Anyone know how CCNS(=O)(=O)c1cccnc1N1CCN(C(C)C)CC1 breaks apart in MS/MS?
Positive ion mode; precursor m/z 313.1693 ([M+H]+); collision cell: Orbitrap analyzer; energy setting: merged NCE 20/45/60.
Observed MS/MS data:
<pre>
44.0495 [8%] C2H6N+
68.0493 [4%] C4H6N+
86.0963 [14%] C5H12N+
95.0602 [4%]
119.0602 [33%] C7H7N2+
121.0759 [3%] C7H9N2+
135.0551 [7%]
145.0759 [5%] C9H9N2+
146.0711 [4%]
161.0946 [14%] C9H11N3+
162.1025 [4%] C9H12N3+
167.0273 [3%] C7H7N2OS+
185.0378 [5%] C7H9N2O2S+
226.0646 [5%] C9H12N3O2S+
228.0801 [14%] C9H14N3O2S+
313.1691 [100%] C14H25N4O2S+
</pre>
